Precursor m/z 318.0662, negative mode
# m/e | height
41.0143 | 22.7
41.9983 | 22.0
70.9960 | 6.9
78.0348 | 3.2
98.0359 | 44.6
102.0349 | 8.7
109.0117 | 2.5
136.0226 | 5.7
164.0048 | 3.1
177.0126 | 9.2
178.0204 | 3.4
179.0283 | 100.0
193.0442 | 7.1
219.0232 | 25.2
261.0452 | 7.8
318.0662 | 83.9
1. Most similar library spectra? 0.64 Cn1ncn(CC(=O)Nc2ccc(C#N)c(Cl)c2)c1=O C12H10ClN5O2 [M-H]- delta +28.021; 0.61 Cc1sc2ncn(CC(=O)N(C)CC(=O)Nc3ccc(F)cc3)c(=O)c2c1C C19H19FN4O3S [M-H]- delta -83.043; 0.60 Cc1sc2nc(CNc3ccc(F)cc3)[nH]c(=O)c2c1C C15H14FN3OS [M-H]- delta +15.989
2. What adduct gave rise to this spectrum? [M-H]-
3. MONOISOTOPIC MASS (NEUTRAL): 319.0739
4. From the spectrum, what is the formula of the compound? C13H13N5O3S
5. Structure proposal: Cc1noc(NC(=O)Cn2cnc3sc(C)c(C)c3c2=O)n1
6. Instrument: Orbitrap ID-X, MSn scans merged into one pseudo-MS2
7. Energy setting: merged NCE 20/30/40/60
